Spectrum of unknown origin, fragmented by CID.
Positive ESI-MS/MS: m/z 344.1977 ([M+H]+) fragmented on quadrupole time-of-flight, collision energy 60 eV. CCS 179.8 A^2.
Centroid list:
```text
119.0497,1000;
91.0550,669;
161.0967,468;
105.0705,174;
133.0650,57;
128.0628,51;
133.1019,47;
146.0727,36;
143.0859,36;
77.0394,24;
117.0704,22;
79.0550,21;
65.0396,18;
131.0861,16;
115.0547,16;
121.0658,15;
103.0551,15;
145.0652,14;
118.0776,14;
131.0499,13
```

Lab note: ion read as [M+H]+, so M = 344.1977 - 1.0073 = 343.1904 Da.
Elemental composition C19H25N3O3 (+2.4 ppm, RDBE 9), picked from 39 formulas within 10 ppm.
Fragment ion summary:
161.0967 C11H13O+, loss of C8H13N3O2
146.0727 C8H8N3+, loss of C11H18O3
143.0859 C11H11+, loss of C8H15N3O3
133.1019 C10H13+, loss of C9H13N3O3
133.0650 C9H9O+, loss of C10H17N3O2
128.0628 C10H8+, loss of C9H18N3O3
119.0497 C8H7O+, loss of C11H19N3O2
105.0705 C8H9+, loss of C11H17N3O3
91.0550 C7H7+, loss of C12H19N3O3; benzyl/tropylium
Interpreted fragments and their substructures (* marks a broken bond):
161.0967 *Cc1cccc2c1OC(C)(C)C2
The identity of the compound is n1nc(C2CC(OC)CN2Cc2cccc3c2OC(C)(C)C3)oc1C, formula C19H25N3O3.
